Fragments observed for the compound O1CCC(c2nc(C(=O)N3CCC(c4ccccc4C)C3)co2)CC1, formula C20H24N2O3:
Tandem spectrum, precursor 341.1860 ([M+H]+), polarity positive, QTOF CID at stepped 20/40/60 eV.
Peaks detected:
30-100% at m/z 180.0661 [C9H10NO3+] / 341.1874 [C20H25N2O3+].
5-30% at m/z 94.0656 [C6H8N+] / 105.0704 [C8H9+] / 117.0701 [C9H9+] / 122.0604 [C7H8NO+] / 130.0779 [C10H10+] / 145.1016 [C11H13+] / 150.0553 [C8H8NO2+] / 152.0711 [C8H10NO2+] / 209.0925 [C10H13N2O3+].
0-5% at m/z 91.0546 [C7H7+] / 106.0666 [C7H8N+] / 115.0547 [C9H7+] / 124.0760 [C7H10NO+] / 129.0701 [C10H9+] / 134.0604 [C8H8NO+] / 162.0554 [C9H8NO2+] / 197.0924 [C9H13N2O3+] / 198.0790 [C12H10N2O+].
